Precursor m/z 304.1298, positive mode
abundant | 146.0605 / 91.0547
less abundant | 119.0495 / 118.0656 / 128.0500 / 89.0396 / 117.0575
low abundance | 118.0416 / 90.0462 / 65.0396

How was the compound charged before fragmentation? [M+H]+. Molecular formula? C15H17N3O4. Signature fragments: 91.0547 = benzyl/tropylium. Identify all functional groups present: amide; lactam; benzene ring; morpholine. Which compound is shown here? 4-[2-(1-oxo-2,3-dihydro-1H-isoindol-2-yl)acetyl]morpholine-2-carboxamide. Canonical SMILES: NC(=O)C1CN(C(=O)CN2Cc3ccccc3C2=O)CCO1. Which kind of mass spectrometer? Bruker timsTOF Pro 2. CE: 60 eV. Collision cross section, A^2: 164.3.
